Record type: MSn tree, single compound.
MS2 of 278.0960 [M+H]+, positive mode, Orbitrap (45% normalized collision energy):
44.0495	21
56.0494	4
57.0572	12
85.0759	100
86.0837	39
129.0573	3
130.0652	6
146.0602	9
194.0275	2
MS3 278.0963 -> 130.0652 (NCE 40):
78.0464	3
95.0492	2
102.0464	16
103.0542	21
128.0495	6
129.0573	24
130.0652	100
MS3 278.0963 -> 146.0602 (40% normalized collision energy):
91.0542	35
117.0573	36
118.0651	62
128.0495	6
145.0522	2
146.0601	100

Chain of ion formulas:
C13H16N3O2S+ -(C4H8N2O2S)-> C9H8N+
Empirical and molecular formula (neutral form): C13H15N3O2S. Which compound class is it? Organoheterocyclic compounds / Isoquinolines and derivatives. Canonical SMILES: c1ccc(S(=O)(=O)N2CCNCC2)c2ccncc12. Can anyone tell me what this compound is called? C-1.
